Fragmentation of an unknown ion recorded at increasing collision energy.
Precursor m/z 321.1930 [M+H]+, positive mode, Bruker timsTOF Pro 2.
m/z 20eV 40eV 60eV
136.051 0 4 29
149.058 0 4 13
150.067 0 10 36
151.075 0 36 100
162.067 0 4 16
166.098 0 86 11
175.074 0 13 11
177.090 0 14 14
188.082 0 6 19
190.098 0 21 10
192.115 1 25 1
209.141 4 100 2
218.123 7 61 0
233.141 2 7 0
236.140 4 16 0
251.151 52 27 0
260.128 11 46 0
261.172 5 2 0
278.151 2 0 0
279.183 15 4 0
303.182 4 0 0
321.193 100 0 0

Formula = C16H24N4O3
Smiles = COc1ccc(NC(=O)C(C)C)c(N2CCN(C(C)=O)CC2)n1
